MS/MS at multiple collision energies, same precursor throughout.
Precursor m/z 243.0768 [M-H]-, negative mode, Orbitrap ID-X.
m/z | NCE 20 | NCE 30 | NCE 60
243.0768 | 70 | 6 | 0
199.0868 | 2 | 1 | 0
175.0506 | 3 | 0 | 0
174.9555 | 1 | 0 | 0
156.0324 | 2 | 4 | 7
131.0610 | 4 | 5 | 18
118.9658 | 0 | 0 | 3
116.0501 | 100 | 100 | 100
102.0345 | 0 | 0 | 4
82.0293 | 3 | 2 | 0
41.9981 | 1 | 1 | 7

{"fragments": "131.0610 C8H7N2-; 116.0501 C8H6N-", "formula": "C13H12N2O3", "smiles": "N#Cc1cccc(CN2C(=O)CCC2C(=O)O)c1"}
